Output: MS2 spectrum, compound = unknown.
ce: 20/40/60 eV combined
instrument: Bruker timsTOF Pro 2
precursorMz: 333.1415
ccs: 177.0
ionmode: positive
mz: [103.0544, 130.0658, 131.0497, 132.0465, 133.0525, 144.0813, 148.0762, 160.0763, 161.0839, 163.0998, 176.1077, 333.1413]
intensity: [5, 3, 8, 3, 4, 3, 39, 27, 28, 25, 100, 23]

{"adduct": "[M+H]+", "formula": "C18H18F2N2O2", "smiles": "COc1cccc2c1N(CC(=O)Nc1cc(F)cc(F)c1)CCC2", "name": "N-(3,5-difluorophenyl)-2-(8-methoxy-1,2,3,4-tetrahydroquinolin-1-yl)acetamide"}
